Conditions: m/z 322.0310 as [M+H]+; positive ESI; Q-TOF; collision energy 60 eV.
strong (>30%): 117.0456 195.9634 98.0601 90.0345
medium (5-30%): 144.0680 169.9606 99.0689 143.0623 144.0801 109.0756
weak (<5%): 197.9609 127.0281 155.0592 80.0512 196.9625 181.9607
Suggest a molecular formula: C12H12BrN5O. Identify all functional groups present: lactam, pyridine, aryl bromide. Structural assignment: CN1CCC(n2cc(-c3cncc(Br)c3)nn2)C1=O. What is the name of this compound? 3-[4-(5-bromopyridin-3-yl)-1H-1,2,3-triazol-1-yl]-1-methylpyrrolidin-2-one.
